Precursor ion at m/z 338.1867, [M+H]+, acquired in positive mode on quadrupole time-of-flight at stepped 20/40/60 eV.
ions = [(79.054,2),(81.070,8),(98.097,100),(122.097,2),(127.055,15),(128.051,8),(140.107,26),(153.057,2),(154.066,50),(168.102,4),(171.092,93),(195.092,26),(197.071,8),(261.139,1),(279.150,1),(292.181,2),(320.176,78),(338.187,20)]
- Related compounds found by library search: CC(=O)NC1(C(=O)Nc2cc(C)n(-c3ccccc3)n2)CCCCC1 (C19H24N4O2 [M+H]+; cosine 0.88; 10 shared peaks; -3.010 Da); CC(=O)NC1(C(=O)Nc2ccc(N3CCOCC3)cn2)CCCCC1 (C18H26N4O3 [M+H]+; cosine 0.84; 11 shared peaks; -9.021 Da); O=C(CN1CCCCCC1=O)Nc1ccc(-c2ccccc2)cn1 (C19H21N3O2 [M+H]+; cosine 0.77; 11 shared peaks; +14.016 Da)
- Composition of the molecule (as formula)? C20H23N3O2
- Fragmentation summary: 320.176 C20H22N3O+, 197.071 C12H9N2O+, 195.092 C13H11N2+, 171.092 C11H11N2+, 154.066 C11H8N+, 140.107 C8H14NO+, 98.097 C6H12N+, 81.070 C6H9+
- Structural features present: amide, benzene ring, pyridine
- Give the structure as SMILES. CC(=O)NC1(C(=O)Nc2ccc(-c3ccccc3)cn2)CCCCC1
